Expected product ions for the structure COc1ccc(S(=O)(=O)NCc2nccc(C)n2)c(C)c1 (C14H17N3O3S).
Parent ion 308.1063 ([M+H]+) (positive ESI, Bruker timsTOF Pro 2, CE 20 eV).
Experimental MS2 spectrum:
121.0655 = 28 C8H9O+; 123.0795 = 5 C8H11O+; 137.0603 = 8; 185.0276 = 67 C8H9O3S+; 186.0339 = 100;
242.1300 = 9; 290.0964 = 7 C14H16N3O2S+; 308.1074 = 39 C14H18N3O3S+
Collision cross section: 170.7
